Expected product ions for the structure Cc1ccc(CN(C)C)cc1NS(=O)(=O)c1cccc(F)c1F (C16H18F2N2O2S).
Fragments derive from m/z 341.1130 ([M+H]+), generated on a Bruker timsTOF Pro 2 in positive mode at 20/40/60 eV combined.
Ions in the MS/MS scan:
(296.0555,1.000)(C14H12F2NO2S+) (119.0734,0.825)(C8H9N+) (91.0544,0.724)(C7H7+) (341.1133,0.526)(C16H19F2N2O2S+) (118.0654,0.198)(C8H8N+) (113.0202,0.069)(C6H3F2+) (298.0542,0.067) (134.0604,0.058).
CCS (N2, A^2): 170.9
